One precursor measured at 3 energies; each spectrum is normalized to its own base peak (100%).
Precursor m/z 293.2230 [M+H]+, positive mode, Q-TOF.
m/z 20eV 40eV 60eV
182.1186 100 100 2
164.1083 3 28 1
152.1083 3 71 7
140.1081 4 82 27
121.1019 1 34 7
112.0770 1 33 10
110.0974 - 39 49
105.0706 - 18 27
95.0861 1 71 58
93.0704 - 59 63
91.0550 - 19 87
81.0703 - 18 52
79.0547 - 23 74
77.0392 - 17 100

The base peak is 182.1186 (C10H16NO2+) when the collision energy is low and 77.0392 (C6H5+) when it is high.
Fragments	182.1186 C10H16NO2+; 164.1083 C10H14NO+; 152.1083 C9H14NO+; 140.1081 C8H14NO+; 121.1019 C9H13+; 112.0770 C6H10NO+; 110.0974 C7H12N+; 105.0706 C8H9+
Formula	C17H28N2O2
Smiles	O=C(NC1CC12CCCC2)N1CCC2(CCOCC2)CC1
Name	N-{spiro[2.4]heptan-1-yl}-3-oxa-9-azaspiro[5.5]undecane-9-carboxamide
